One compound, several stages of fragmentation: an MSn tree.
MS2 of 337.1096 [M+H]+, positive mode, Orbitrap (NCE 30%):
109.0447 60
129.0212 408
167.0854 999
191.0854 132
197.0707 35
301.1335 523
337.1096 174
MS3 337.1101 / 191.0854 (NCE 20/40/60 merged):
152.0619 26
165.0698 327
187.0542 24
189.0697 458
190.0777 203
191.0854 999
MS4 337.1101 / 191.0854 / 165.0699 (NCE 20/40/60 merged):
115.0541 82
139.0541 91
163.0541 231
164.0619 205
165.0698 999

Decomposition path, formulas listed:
C20H18ClN2O+, minus C5H7ClN2O gives C15H11+, minus C2H2 gives C13H9+
- Determine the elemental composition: C20H17ClN2O
- SMILES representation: c1ccnc(Cl)c1NC(=O)CC(c1ccccc1)c1ccccc1
